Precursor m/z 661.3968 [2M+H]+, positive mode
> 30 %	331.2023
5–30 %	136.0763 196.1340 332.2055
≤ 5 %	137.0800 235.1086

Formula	C19H26N2O3
Precursor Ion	C38H53N4O6+
Fragments	331.2023 C19H27N2O3+; 196.1340 C11H18NO2+; 136.0763 C8H10NO+
Smiles	COc1ccccc1N1CC(C(=O)NC2CCC(C)CC2)CC1=O
Instrument	Bruker timsTOF Pro 2
Collision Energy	40 eV
Ccs	266.0
